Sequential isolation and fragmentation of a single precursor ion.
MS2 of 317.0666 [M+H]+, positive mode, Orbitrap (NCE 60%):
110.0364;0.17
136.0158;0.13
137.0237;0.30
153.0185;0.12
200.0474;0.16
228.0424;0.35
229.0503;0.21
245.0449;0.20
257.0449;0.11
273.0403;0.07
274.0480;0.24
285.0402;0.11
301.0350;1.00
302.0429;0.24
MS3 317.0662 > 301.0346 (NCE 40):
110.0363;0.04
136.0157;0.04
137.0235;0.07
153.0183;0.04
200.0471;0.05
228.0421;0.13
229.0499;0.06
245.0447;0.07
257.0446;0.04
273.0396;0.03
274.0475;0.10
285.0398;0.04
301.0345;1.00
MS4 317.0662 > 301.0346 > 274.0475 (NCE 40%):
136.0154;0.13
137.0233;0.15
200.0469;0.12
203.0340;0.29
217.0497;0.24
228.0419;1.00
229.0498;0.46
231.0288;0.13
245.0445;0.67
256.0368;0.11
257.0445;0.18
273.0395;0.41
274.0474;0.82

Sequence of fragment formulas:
C16H13O7+ -(CH4)-> C15H9O7+
Q: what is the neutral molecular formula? C16H12O7
Predicted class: O-methylated flavonoids
Compound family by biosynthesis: Shikimates and Phenylpropanoids / Flavonoids
Elucidated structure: COc1c(-c2ccc(O)c(O)c2)oc2cc(O)cc(O)c2c1=O
What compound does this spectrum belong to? 3-O-Methylquercetin
